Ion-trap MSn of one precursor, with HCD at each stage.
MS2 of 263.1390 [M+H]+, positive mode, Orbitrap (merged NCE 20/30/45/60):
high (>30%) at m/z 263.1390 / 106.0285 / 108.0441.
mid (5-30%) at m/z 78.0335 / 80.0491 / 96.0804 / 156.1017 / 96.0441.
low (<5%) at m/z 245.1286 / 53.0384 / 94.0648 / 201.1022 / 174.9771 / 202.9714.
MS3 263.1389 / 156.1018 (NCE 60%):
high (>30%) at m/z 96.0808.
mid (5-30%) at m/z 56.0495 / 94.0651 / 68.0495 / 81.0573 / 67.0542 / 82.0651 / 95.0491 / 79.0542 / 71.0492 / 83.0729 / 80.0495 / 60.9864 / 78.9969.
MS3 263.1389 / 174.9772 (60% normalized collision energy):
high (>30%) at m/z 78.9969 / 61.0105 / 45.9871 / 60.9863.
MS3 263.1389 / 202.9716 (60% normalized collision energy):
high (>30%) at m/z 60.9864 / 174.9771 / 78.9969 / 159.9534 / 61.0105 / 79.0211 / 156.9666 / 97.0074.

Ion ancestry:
C14H19N2O3+, minus C6H5NO gives C8H14NO2+
What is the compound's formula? C14H18N2O3
Top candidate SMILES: O=C(O)CCC1CCCN(C(=O)c2cccnc2)C1
